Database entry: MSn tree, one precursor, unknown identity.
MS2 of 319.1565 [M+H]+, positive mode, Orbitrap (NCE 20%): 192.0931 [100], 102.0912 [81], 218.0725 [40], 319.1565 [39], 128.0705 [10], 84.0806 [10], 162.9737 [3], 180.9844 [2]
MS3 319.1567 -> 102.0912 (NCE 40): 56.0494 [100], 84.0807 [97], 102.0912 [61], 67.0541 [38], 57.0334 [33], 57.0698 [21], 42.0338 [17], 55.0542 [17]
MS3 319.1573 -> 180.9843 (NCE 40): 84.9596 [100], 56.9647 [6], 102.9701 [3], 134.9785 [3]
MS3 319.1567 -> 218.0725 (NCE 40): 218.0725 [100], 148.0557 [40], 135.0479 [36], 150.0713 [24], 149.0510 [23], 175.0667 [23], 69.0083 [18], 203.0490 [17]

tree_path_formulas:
C16H20FN4O2+ -(C11H8FN3O)-> C5H12NO+
C16H20FN4O2+ -(C5H11NO)-> C11H9FN3O+
1. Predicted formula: C16H19FN4O2
2. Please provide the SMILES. Cn1nc(NC(=O)N2CCCC2CO)cc1-c1ccc(F)cc1
